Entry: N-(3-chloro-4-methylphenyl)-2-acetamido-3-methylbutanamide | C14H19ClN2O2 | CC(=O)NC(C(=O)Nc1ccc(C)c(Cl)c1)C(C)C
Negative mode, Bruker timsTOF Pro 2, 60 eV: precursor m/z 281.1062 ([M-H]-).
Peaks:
140.027 100
159.055 17
239.094 5
